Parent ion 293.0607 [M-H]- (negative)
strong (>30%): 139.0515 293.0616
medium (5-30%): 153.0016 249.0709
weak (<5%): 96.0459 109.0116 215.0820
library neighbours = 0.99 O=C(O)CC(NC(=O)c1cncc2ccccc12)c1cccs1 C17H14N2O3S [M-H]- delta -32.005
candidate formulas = C13H11F5O2 (+0.2 ppm), C13H14N2O4S (+1.9 ppm), C16H11ClN4 (+2.6 ppm), C11H19O5PS (-3.8 ppm), C14H15O5P (+7.7 ppm); 56 CHNOPSFCl formulas within 10 ppm
formula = C13H14N2O4S
fragments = 249.0709 C12H13N2O2S-, 153.0016 C7H5O2S-, 139.0515 C6H7N2O2-, 96.0459 C5H6NO-
smiles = Cc1noc(C)c1C(=O)NC(CC(=O)O)c1cccs1
instrument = Bruker timsTOF Pro 2
collision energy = 20 eV
ccs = 166.9
